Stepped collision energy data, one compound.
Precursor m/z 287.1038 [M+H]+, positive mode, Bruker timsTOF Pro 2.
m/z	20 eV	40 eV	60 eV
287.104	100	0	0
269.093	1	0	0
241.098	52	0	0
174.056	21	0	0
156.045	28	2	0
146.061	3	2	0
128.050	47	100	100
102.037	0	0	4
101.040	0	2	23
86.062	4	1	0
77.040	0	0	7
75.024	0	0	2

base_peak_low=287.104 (C15H15N2O4+); base_peak_high=128.050 (C9H6N+)
Q: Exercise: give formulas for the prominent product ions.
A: 241.098 C14H13N2O2+, 156.045 C10H6NO+, 128.050 C9H6N+
Q: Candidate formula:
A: C15H14N2O4
Q: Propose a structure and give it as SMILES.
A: O=C(O)C1COCCN1C(=O)c1nccc2ccccc12
